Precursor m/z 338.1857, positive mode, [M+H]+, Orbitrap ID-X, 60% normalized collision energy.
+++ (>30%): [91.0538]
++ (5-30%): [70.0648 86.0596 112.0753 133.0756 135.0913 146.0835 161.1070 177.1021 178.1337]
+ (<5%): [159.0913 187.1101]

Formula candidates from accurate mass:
C20H23N3O2 (-1.8 ppm), C11H25FN7O2P (-2.1 ppm), C13H28FN5S2 (+4.2 ppm), C15H26F3N3S (-4.5 ppm); 15 CHNOPSFCl formulas within 5 ppm
Give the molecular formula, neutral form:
C20H23N3O2
Product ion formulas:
178.1337 C10H16N3+; 177.1021 C10H13N2O+; 161.1070 C10H13N2+; 146.0835 C9H10N2+; 135.0913 C8H11N2+; 112.0753 C6H10NO+; 91.0538 C7H7+; 70.0648 C4H8N+
Which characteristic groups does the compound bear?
amide; aniline nitrogen; benzene ring; piperazine
Please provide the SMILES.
CC(=O)N1CCN(c2ccccc2NC(=O)Cc2ccccc2)CC1
